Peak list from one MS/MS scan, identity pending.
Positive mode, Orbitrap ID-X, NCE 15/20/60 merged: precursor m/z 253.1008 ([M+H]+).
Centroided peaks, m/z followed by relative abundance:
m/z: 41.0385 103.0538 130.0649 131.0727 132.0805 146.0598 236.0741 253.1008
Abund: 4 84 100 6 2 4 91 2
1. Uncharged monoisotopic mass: 252.0932
2. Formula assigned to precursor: C12H17N2O2S+
3. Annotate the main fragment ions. 236.0741 C12H14NO2S+; 131.0727 C9H9N+; 130.0649 C9H8N+; 103.0538 C8H7+; 41.0385 C3H5+
4. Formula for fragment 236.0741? C12H14NO2S+
5. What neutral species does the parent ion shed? H3N (ammonia) to 236.0741
6. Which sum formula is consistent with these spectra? C12H16N2O2S
7. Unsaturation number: 6
8. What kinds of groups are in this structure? primary amine, sulfonamide, benzene ring
9. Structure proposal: NC1c2ccccc2CC1NS(=O)(=O)C1CC1
